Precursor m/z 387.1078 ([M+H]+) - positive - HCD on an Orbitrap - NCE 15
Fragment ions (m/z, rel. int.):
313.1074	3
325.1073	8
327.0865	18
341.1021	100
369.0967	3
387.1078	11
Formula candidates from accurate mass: C20H18O8 (+0.9 ppm), C10H16F2N6O8 (+2.0 ppm), C21H17ClF2N2O (+2.0 ppm), C9H11F5N10O2 (+4.8 ppm); 86 CHNOPSFCl formulas within 5 ppm. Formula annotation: C20H18O8. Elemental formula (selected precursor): C20H19O8+. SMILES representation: COc1c(C2=CC(=O)CC(OC)C(=O)O2)cc(O)c(-c2ccc(O)cc2)c1O.
